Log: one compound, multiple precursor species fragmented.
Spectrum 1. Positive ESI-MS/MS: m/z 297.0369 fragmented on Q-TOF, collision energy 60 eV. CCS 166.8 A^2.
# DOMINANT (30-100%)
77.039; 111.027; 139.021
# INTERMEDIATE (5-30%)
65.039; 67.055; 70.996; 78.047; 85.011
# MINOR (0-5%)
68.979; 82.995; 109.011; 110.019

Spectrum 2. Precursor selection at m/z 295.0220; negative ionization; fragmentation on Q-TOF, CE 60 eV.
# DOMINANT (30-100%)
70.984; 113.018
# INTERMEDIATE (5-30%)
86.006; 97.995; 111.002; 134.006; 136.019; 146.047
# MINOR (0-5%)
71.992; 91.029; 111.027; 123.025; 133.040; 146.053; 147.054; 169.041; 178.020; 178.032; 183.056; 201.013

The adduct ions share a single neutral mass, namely 296.0296 from 297.0369 as [M+H]+, 296.0293 from 295.0220 as [M-H]-.
{"formula": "C12H12N2O3S2", "fragments": "from the [M+H]+ precursor, 139.021 C7H7OS+; 111.027 C6H7S+; 110.019 C6H6S+; 82.995 C4H3S+", "smiles": "c1(C(=O)NCc2nc(C(=O)O)cs2)cc(C)sc1C"}
